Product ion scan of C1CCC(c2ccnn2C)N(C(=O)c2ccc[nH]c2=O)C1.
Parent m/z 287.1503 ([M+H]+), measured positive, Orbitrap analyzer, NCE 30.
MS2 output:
95.0603 <4>
121.0760 <3>
122.0236 <5>
140.0342 <41>
149.1073 <100>
166.1339 <21>
269.1399 <5>
287.1506 <3>
